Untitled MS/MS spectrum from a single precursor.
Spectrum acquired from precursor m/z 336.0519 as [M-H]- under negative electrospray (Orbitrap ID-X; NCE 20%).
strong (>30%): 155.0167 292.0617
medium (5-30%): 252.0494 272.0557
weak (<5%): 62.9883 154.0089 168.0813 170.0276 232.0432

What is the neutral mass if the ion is [M-H]-? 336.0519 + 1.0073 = 337.0592 Da.
Mass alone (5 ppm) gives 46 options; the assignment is C13H14F3NO4S, error -1.1 ppm, RDBE 6.
Breaking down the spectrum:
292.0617 C12H13F3NO2S-, loss of carbon dioxide (CO2)
272.0557 C12H12F2NO2S-, loss of CHFO2
155.0167 C7H7O2S-, loss of C6H6F3NO2
Assign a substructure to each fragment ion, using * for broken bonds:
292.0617 *C1(C(F)(F)F)CCN(S(=O)(=O)c2cccc(C)c2)C1
155.0167 *S(=O)(=O)c1cccc(C)c1
Record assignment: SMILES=Cc1cccc(S(=O)(=O)N2CCC(C(=O)O)(C(F)(F)F)C2)c1; formula=C13H14F3NO4S
